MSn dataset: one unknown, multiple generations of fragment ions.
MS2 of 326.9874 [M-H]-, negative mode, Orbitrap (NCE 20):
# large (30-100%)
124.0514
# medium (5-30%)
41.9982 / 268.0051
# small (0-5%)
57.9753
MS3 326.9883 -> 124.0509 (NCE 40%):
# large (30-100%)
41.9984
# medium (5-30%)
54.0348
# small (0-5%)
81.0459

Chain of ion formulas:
C12H9Cl2N4OS- -(C7H3Cl2NS)-> C5H6N3O-
FORMULA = C12H10Cl2N4OS
SMILES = Clc1cc(Cl)cc(NC(=S)NC(=O)c2ccnn2C)c1
